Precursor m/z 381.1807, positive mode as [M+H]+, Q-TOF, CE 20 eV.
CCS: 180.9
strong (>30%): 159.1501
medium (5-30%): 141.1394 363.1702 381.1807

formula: C17H25ClN6O2
smiles: CC(C)(O)CN1CCN(C(=O)NCCc2cnc3c(Cl)cnn3c2)CC1
